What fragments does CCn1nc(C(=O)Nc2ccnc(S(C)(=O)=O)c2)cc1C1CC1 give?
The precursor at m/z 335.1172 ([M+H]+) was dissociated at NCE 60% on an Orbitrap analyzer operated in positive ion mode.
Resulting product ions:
- Big peaks: 181.0968, 135.0549, 153.0655, 163.0863, 95.0487
- Mid-size peaks: 77.0382, 80.0491, 53.0020, 105.0443, 53.0384
- Small peaks: 79.0539, 112.0389, 174.0216, 107.0600
